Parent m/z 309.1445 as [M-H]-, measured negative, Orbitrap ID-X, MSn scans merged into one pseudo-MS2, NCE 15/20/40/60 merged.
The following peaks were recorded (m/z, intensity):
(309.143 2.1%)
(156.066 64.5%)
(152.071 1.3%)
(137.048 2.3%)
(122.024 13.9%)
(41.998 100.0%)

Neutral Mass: 310.1529
Precursor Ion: C15H21N2O5-
Fragments: 156.066 C7H10NO3-; 41.998 CNO-
Diagnostic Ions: 41.998 = cyanate
Formula: C15H22N2O5
Rdbe: 6
Groups: alcohol, methoxy, urea, benzene ring
Smiles: COc1ccc(NC(=O)NCC2(O)CCOCC2)c(OC)c1
